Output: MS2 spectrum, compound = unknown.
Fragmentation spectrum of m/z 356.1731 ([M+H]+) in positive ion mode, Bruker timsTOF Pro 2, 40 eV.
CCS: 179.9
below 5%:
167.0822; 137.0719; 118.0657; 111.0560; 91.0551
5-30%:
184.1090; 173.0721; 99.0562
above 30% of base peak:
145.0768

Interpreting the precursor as [M+H]+ gives M = 356.1731 - 1.0073, i.e. 355.1658 Da.
At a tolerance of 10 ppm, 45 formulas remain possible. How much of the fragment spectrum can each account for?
C15H22FN5O4 +0.7 ppm, 100%
C16H26N3O4P -0.8 ppm, 100%
C18H21N5O3 +3.9 ppm, 100%
Tied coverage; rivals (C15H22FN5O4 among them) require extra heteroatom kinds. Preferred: C18H21N5O3, +3.9 ppm, RDBE 11.
Main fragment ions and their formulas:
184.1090 C8H14N3O2+, loss of C10H8N2O
173.0721 C10H9N2O+, loss of C8H13N3O2
145.0768 C9H9N2+, loss of C9H13N3O3
99.0562 C4H7N2O+, loss of C14H15N3O2
Fragment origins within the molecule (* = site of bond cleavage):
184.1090 *NC1COCC1Oc1cnn(C)c1
173.0721 *C(=O)Cc1nn(C)c2ccccc12
145.0768 *Cc1nn(C)c2ccccc12
99.0562 *Oc1cnn(C)c1
Best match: Cn1cc(OC2COCC2NC(=O)Cc2nn(C)c3ccccc23)cn1 [C18H21N5O3]
